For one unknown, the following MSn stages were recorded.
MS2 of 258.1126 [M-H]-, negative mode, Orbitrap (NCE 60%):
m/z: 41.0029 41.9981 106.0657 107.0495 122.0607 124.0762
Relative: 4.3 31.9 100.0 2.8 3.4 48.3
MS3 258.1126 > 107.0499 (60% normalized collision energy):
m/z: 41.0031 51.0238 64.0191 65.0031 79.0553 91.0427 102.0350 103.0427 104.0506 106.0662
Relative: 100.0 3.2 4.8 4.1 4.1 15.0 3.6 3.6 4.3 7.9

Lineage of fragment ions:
C15H16NO3- -(C8H9NO2)-> C7H7O-
{"formula": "C15H17NO3", "smiles": "Cc1ccc(NC(=O)C2C3CCCC32)cc1C(=O)O"}
